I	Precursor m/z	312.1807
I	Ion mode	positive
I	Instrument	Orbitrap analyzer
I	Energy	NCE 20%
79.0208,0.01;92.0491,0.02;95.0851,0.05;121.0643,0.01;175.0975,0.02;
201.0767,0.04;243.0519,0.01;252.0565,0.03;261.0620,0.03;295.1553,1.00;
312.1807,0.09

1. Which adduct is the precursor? [M+H]+
2. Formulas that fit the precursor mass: C12H21F4N5 (+0.4 ppm), C16H25NO5 (+0.5 ppm), C17H21N5O (-3.8 ppm); 11 CHNOPSFCl formulas within 5 ppm
3. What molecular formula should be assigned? C17H21N5O
4. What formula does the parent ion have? C17H22N5O+
5. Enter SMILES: C(c1cccnc1)n1cc(NC(=O)C2CC3CC(N)C3C2)cn1
6. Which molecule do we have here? rac-(1R,5R,6S)-6-amino-N-{1-[(pyridin-3-yl)methyl]-1H-pyrazol-4-yl}bicyclo[3.2.0]heptane-3-carboxamide
